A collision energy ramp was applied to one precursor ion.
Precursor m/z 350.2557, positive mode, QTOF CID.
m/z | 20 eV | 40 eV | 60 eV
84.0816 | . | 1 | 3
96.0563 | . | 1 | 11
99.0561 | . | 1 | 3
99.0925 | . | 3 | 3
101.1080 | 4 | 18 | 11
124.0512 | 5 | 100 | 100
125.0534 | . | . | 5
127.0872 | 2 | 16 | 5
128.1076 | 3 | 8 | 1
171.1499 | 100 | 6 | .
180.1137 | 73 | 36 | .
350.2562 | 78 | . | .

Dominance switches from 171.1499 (C9H19N2O+) to 124.0512 (C5H6N3O+) across the collision energy range.
Adduct	[M+H]+
Formula	C18H31N5O2
Smiles	c1(C)cc(NC(=O)N2CCCN(C(=O)C(C)C)CC2)nn1C(C)CC
